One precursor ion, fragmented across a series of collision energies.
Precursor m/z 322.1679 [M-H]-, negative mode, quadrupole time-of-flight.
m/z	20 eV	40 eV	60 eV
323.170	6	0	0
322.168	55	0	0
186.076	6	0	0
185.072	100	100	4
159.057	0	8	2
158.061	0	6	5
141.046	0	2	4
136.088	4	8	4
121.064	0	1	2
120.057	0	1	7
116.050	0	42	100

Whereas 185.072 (C11H9N2O-) is the most intense fragment under gentle conditions, 116.050 (C8H6N-) prevails under harsh ones.
formula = C18H21N5O
smiles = CC1c2nnc(C(C)C)n2CCN1C(=O)c1cccc2cc[nH]c12
name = 7-[8-methyl-3-(propan-2-yl)-5H,6H,7H,8H-[1,2,4]triazolo[4,3-a]pyrazine-7-carbonyl]-1H-indole
